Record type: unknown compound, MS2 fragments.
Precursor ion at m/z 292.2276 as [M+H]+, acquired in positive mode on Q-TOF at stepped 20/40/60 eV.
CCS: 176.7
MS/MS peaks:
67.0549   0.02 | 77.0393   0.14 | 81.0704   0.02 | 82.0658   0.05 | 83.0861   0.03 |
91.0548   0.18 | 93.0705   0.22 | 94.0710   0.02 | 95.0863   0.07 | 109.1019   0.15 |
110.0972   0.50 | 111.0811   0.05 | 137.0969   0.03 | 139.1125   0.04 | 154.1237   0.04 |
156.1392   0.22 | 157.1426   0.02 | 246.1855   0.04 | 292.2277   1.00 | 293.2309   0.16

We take [M+H]+, so the intact neutral weighs 292.2276 - 1.0073 = 291.2203 Da.
Of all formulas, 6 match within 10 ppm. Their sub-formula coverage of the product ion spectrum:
C11H29N7S -0.7 ppm, 42%
C18H29NO2 +1.7 ppm, 88%
C15H30FNO3 -2.2 ppm, 12%
C11H26FN7O +7.0 ppm, 62%
C15H33NO2S -9.9 ppm, 12%
The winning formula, C18H29NO2, shows a +1.7 ppm deviation and RDBE 5.
Annotated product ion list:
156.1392 C9H18NO+, loss of C9H12O
111.0811 C7H11O+, loss of C11H19NO
110.0972 C7H12N+, loss of C11H18O2
109.1019 C8H13+, loss of C10H17NO2
95.0863 C7H11+, loss of C11H19NO2
93.0705 C7H9+, loss of C11H21NO2
91.0548 C7H7+, loss of C11H23NO2
82.0658 C5H8N+, loss of C13H22O2
77.0393 C6H5+, loss of C12H25NO2
Which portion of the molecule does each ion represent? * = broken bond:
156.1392 *NC1CC(OCC)C12CCC2
110.0972 *NC1CC(*)C12CCC2
109.1019 *CC1CC2CCC1C2
95.0863 *C1CC2CCC1C2
Final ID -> N(C(=O)CC1CC2CCC1C2)C1CC(OCC)C12CCC2 | C18H29NO2
